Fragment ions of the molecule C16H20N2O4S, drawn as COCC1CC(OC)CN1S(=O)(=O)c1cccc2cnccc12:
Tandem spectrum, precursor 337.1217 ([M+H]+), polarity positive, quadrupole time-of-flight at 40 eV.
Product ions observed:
high, > 30 %: 129.058, 130.066, 146.061
mid, 5–30 %: 80.051, 112.076, 144.103, 145.053, 194.028
